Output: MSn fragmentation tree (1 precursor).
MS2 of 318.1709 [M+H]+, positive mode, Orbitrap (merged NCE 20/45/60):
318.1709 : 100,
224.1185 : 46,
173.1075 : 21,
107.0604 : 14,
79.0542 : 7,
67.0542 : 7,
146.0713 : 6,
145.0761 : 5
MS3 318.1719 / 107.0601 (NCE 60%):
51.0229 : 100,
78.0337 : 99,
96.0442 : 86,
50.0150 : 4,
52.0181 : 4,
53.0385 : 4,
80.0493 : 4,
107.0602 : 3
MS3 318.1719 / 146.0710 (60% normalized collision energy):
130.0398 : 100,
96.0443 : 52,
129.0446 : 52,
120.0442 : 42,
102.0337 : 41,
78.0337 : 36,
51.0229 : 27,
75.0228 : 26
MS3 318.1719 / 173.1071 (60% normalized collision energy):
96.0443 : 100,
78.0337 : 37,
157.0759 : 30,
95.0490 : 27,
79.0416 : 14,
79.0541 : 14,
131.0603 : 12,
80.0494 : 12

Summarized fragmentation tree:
C19H20N5+, minus C13H13N3 gives C6H7N2+
C19H20N5+, minus C11H12N2 gives C8H8N3+
C19H20N5+, minus C8H7N3 gives C11H13N2+
1. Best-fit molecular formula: C19H19N5
2. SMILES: c1ccc(N2CC3CCN(c4cnc5ccccc5n4)C3C2)nc1
